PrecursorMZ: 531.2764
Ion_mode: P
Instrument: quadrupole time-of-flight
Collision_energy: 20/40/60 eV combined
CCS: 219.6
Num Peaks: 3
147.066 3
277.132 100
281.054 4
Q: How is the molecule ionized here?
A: [2M+Na]+
Q: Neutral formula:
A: C13H19FN2O2
Q: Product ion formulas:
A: 277.132 C13H19FN2NaO2+
